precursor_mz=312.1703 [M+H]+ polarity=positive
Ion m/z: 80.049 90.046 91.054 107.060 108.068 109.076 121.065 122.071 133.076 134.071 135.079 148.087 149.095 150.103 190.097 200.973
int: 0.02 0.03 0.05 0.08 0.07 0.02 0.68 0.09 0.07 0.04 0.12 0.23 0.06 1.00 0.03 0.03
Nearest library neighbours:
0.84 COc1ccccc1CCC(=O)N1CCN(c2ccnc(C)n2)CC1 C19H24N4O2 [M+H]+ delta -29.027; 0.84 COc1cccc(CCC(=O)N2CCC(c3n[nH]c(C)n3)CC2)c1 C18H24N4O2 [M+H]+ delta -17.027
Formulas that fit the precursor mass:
C10H25N5O4S (+1.0 ppm), C18H21N3O2 (-1.1 ppm), C10H23ClFN7O (-2.1 ppm), C13H21F4N3O (+3.0 ppm); 13 CHNOPSFCl formulas within 5 ppm
Which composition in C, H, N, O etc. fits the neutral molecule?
C18H21N3O2
Which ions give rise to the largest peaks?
150.103 C8H12N3+; 148.087 C8H10N3+; 135.079 C7H9N3+; 122.071 C6H8N3+; 121.065 C8H9O+
Which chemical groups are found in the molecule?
amide; methoxy; benzene ring; pyridine
Exam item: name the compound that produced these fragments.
3-(4-methoxyphenyl)-1-{7-methyl-1H,2H,3H,4H-pyrido[2,3-b]pyrazin-1-yl}propan-1-one
What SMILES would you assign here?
COc1ccc(CCC(=O)N2CCNc3ncc(C)cc32)cc1
Which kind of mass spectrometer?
Orbitrap ID-X
Collision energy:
NCE 60%
